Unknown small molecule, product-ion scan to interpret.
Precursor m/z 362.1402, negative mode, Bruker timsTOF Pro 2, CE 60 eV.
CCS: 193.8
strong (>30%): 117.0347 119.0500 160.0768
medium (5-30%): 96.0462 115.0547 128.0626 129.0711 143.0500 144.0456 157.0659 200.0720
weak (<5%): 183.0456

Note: [M-H]- assumed; M = 362.1402 + 1.0073 = 363.1475 Da.
Against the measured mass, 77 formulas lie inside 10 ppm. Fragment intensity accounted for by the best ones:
C15H21N7O2S -0.7 ppm, 100%
C22H21NO4 +1.2 ppm, 100%
C19H22FNO5 -2.0 ppm, 100%
C17H22ClN5O2 +3.5 ppm, 100%
Fragment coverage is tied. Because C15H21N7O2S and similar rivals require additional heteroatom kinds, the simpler C22H21NO4 is chosen (+1.2 ppm; RDBE 13).
Here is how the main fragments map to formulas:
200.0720 C12H10NO2-, loss of C10H10O2
160.0768 C10H10NO-, loss of C12H10O3
144.0456 C9H6NO-, loss of C13H14O3
119.0500 C8H7O-, loss of C14H13NO3
117.0347 C8H5O-, loss of C14H15NO3
115.0547 C9H7-, loss of C13H13NO4
96.0462 C5H6NO-, loss of C17H14O3
Parts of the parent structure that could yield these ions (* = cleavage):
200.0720 *CC(=O)NC(C)c1cc2ccccc2o1
160.0768 *NC(C)c1cc2ccccc2o1
144.0456 *NC(*)c1cc2ccccc2o1
119.0500 *c1cc2ccccc2o1
We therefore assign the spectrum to CC(NC(=O)CC1(C(=O)O)Cc2ccccc2C1)c1cc2ccccc2o1, a compound of formula C22H21NO4.
